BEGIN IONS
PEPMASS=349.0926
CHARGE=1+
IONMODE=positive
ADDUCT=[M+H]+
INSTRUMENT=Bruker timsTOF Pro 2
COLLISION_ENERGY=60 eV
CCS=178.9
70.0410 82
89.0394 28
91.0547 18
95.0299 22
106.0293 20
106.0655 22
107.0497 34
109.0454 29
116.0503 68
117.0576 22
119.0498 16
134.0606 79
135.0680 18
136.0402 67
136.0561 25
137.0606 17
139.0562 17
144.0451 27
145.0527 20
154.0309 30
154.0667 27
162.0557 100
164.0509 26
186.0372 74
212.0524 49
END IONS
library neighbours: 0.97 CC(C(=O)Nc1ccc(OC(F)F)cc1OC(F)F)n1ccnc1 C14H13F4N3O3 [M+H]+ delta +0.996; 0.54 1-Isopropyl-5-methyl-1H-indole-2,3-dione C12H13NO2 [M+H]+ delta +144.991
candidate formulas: C10H13F5N4O4 (-1.1 ppm), C13H12F4N4O3 (+2.2 ppm), C17H15F2N2O2P (+4.0 ppm), C13H21ClF3O3P (-4.5 ppm); 108 CHNOPSFCl formulas within 10 ppm
formula: C13H12F4N4O3
smiles: n1(C(C)C(=O)Nc2ccc(OC(F)F)cc2OC(F)F)cncn1
